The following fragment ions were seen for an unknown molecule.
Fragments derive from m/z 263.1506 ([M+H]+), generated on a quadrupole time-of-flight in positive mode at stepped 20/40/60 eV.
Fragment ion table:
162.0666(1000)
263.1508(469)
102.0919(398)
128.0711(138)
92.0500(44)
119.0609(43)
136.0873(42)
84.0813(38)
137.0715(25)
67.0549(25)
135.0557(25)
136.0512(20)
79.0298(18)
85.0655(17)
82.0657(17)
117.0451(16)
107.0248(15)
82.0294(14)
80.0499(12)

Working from [M+H]+: M = 263.1506 - 1.0073 = 262.1433 Da.
The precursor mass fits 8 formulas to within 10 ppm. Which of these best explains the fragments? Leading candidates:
C13H18N4O2 +1.3 ppm, 98%
C10H19FN4O3 -3.0 ppm, 33%
C11H23N2O3P -5.0 ppm, 33%
Best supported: C13H18N4O2, mass error +1.3 ppm, RDBE 7.
Given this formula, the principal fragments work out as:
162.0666 C8H8N3O+, loss of C5H11NO
136.0873 C7H10N3+, loss of C6H9NO2
128.0711 C6H10NO2+, loss of C7H9N3
119.0609 C7H7N2+, loss of C6H12N2O2
102.0919 C5H12NO+, loss of C8H7N3O
92.0500 C6H6N+, loss of C7H13N3O2
84.0813 C5H10N+, loss of C8H9N3O2
Structural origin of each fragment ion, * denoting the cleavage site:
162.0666 *C(=O)Nc1ccc(C2CC2)nn1
136.0873 *Nc1ccc(C2CC2)nn1
128.0711 *C(=O)N1CCC(CO)C1
119.0609 *c1ccc(C2CC2)nn1
Identity: N-(6-cyclopropylpyridazin-3-yl)-3-(hydroxymethyl)pyrrolidine-1-carboxamide, C13H18N4O2, structure O=C(Nc1ccc(C2CC2)nn1)N1CCC(CO)C1.
Why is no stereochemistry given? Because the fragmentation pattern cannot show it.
